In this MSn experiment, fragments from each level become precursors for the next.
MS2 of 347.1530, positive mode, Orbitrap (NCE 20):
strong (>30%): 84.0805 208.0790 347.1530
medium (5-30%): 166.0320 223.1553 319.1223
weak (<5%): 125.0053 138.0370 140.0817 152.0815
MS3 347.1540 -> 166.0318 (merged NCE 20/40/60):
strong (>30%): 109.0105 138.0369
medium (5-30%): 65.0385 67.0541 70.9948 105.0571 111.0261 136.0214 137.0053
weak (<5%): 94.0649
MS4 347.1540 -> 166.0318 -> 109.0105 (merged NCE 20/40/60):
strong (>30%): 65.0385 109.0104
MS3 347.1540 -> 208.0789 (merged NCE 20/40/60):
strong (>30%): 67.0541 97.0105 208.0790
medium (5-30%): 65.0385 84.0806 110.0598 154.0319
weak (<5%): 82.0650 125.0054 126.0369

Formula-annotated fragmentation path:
C17H23N4O2S+ -(C9H15N3O)-> C8H8NOS+ -(C2H3NO)-> C6H5S+
C17H23N4O2S+ -(C6H9N3O)-> C11H14NOS+
Q: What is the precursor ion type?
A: [M+H]+
Q: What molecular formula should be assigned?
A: C17H22N4O2S
Q: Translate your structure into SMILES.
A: CCOc1nccnc1NC1CCN(C(=O)Cc2cccs2)CC1
Q: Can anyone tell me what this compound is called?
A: 1-{4-[(3-ETHOXYPYRAZIN-2-YL)AMINO]PIPERIDIN-1-YL}-2-(THIOPHEN-2-YL)ETHAN-1-ONE
